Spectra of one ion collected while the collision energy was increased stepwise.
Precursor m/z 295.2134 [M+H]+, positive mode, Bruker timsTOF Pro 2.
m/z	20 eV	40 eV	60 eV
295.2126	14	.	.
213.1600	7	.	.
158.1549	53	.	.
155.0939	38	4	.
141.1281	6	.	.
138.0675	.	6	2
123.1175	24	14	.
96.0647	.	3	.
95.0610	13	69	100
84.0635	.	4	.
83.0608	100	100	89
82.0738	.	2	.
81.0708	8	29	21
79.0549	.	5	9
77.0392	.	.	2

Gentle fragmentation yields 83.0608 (C4H7N2+) as the main ion, while stronger fragmentation makes 95.0610 (C5H7N2+) the main ion.
FRAGMENTS: 158.1549 C9H20NO+; 155.0939 C6H11N4O+; 123.1175 C9H15+; 95.0610 C5H7N2+; 83.0608 C4H7N2+; 81.0708 C6H9+
FORMULA: C15H26N4O2
SMILES: Cn1cc(CNC(=O)NC(C)(CO)C2CCCCC2)cn1
